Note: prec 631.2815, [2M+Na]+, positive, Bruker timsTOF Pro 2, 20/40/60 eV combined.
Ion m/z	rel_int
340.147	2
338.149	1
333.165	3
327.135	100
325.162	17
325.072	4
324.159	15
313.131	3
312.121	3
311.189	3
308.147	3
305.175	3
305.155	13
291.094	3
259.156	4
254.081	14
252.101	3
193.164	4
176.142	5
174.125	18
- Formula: C13H24N2O4S
- Peak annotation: 327.135 C13H24N2NaO4S+, 176.142 C10H19NNa+, 174.125 C10H17NNa+
- Which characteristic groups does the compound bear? carboxylic acid; sulfonamide
- What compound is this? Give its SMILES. C1CCC1C(C1CCC1)C(NS(=O)(=O)N(C)C)C(=O)O
